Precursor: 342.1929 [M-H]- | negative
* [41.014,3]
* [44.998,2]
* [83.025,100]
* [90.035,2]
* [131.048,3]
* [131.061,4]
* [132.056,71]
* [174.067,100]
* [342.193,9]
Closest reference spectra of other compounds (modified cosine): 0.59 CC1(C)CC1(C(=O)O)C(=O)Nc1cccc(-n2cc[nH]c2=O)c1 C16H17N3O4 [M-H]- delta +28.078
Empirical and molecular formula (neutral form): C18H25N5O2
Annotate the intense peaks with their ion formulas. 174.067 C9H8N3O-, 132.056 C7H6N3-, 131.061 C8H7N2-, 83.025 C3H3N2O-
Which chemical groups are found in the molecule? tertiary amine; urea; benzene ring; piperidine
Compound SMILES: Cc1nc(-c2cccc(NC(=O)NCCC3CCN(C)CC3)c2)no1
Instrument: Orbitrap ID-X
Collision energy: merged NCE 20/30/60
